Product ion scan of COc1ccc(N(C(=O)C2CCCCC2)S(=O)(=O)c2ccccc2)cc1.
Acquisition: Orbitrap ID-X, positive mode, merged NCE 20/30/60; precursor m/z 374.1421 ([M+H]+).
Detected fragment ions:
55.054 ... 0.11
83.085 ... 0.27
108.044 ... 0.26
122.060 ... 0.05
123.068 ... 1.00
178.086 ... 0.05
198.091 ... 0.04
232.134 ... 0.05
233.142 ... 0.93
374.144 ... 0.09
